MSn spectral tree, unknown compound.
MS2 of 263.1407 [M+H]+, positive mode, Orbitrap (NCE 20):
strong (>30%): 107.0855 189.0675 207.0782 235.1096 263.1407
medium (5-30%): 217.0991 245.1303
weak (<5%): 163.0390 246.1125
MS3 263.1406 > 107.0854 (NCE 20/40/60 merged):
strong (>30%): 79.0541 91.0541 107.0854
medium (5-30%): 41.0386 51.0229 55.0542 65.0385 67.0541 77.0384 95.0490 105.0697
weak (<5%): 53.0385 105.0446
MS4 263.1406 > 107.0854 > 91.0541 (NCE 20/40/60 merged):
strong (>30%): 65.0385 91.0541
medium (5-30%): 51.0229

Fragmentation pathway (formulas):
C12H24O4P+ -(C4H13O4P)-> C8H11+ -(CH4)-> C7H7+
formula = C12H23O4P
smiles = O(CC)P(=O)(CC(=O)C1CCCCC1)OCC
